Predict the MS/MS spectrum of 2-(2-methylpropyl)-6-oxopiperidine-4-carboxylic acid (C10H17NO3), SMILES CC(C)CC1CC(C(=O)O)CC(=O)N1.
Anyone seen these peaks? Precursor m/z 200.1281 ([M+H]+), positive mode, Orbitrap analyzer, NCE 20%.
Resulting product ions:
m/z       rel_int   assignment
=============================
69.0698   10        C5H9+
95.0854   9         C7H11+
109.1011  6         C8H13+
119.0855  5         C9H11+
124.0756  5         C7H10NO+
137.0960  15        C9H13O+
138.0913  5         C8H12NO+
154.1225  13        C9H16NO+
164.1070  7         C10H14NO+
165.0910  48        C10H13O2+
182.1175  84        C10H16NO2+
200.1281  100       C10H18NO3+
